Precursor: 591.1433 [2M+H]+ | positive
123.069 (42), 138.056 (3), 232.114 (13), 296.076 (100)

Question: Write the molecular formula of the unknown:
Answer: C14H14FNO3S
Question: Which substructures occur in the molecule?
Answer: sulfone; benzene ring; pyridine; aryl fluoride
Question: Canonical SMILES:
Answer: Cn1ccc(CS(=O)(=O)Cc2ccccc2F)cc1=O
Question: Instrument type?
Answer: Bruker timsTOF Pro 2
Question: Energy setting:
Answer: 40 eV
Question: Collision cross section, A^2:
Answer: 222.7
